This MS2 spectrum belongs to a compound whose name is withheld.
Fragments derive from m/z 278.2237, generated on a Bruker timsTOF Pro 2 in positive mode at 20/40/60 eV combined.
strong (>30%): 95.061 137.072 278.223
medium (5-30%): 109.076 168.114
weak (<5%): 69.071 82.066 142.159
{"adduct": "[M+H]+", "neutral_mass": "277.2154", "precursor_ion": "C16H28N3O+", "formula": "C16H27N3O", "rdbe": "5", "smiles": "C(Cc1ccn(C)n1)C(=O)N(C)C(C)C1CCCCC1"}
